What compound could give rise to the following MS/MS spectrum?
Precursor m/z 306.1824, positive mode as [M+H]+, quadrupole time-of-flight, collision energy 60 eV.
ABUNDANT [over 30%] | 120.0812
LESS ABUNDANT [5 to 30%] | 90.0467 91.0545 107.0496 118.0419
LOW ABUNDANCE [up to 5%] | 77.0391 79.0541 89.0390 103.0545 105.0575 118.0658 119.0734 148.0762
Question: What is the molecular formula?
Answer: C16H23N3O3
Question: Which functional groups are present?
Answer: amide; methoxy; tertiary amine; benzene ring; pyrrolidine
Question: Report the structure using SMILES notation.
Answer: CNC(=O)c1ccc(CN2CCCC2(COC)C(N)=O)cc1
